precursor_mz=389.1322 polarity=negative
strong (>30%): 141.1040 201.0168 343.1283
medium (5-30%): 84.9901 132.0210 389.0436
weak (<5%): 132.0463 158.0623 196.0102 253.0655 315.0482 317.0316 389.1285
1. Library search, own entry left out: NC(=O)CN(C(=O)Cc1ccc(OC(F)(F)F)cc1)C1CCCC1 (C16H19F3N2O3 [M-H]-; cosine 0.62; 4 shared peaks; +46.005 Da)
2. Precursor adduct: [M+HCOO]-
3. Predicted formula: C16H19F3N2O3
4. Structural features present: amide; benzene ring; piperidine; trifluoromethyl
5. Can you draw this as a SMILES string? CC1CCC(C(N)=O)CN1C(=O)Cc1ccc(OC(F)(F)F)cc1
6. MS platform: Bruker timsTOF Pro 2
7. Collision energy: stepped 20/40/60 eV
8. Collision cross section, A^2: 187.2
